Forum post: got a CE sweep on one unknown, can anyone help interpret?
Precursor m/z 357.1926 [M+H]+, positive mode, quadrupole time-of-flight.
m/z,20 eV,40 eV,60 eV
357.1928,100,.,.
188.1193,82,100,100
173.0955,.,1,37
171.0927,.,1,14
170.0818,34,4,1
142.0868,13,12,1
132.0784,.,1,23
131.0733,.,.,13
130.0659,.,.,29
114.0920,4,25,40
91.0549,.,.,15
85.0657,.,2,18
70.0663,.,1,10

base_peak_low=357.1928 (C19H25N4O3+); base_peak_high=188.1193 (C11H14N3+)
Question: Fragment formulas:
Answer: 188.1193 C11H14N3+, 171.0927 C11H11N2+, 170.0818 C8H12NO3+, 142.0868 C7H12NO2+, 114.0920 C6H12NO+, 91.0549 C7H7+, 85.0657 C5H9O+, 70.0663 C4H8N+
Question: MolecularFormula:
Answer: C19H24N4O3
Question: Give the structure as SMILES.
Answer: c1cccc(-c2cc(NC(=O)CN3CCCCC(O)C3=O)n(C)n2)c1C
